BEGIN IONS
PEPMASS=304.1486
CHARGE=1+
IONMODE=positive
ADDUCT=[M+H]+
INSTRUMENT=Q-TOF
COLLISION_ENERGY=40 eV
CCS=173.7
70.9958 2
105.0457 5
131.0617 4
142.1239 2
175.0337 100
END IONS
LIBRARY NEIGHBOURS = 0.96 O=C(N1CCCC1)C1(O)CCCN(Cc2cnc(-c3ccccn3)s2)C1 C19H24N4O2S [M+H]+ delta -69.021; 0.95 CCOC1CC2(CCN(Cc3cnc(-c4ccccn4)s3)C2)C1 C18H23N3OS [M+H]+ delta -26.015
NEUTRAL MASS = 303.1405
CANDIDATE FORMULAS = C16H21N3OS (+2.6 ppm), C13H19F2N3O3 (+6.2 ppm), C18H22ClNO (+7.7 ppm), C7H20F2N7O2P (+9.6 ppm); 29 CHNOPSFCl formulas within 10 ppm
FORMULA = C16H21N3OS
SMILES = CC1CC(CO)CCN1Cc1cnc(-c2ccccn2)s1
NAME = [(2S,4S)-2-methyl-1-{[2-(pyridin-2-yl)-1,3-thiazol-5-yl]methyl}piperidin-4-yl]methanol
